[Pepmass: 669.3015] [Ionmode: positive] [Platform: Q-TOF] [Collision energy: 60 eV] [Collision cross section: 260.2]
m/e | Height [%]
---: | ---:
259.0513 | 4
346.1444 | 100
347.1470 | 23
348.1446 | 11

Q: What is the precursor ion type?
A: [2M+Na]+
Q: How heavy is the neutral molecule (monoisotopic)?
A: 323.1555
Q: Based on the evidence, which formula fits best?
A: C17H25NO3S
Q: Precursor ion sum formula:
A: C34H50N2NaO6S2+
